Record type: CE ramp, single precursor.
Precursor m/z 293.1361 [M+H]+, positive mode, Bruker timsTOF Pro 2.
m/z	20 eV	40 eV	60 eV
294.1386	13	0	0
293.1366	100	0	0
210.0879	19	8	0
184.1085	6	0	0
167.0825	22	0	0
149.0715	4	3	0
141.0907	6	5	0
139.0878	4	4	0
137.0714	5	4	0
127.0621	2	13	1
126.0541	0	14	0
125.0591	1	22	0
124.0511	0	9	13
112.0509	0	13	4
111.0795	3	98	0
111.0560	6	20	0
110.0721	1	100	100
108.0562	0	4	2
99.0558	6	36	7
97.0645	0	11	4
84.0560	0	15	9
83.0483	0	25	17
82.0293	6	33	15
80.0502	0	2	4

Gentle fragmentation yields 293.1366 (C12H17N6O3+) as the main ion, while stronger fragmentation makes 110.0721 (C5H8N3+) the main ion.
Question: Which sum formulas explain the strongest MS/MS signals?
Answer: 210.0879 C9H12N3O3+, 167.0825 C8H11N2O2+, 127.0621 C4H7N4O+, 126.0541 C6H8NO2+, 124.0511 C5H6N3O+, 112.0509 C4H6N3O+, 111.0560 C5H7N2O+, 110.0721 C5H8N3+
Question: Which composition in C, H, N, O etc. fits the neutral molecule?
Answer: C12H16N6O3
Question: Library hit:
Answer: 1-methyl-N-[(3S,4S)-4-[(1-methyl-1H-pyrazol-4-yl)oxy]oxolan-3-yl]-1H-1,2,3-triazole-5-carboxamide
Question: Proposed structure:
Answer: Cn1cc(OC2COCC2NC(=O)c2cnnn2C)cn1
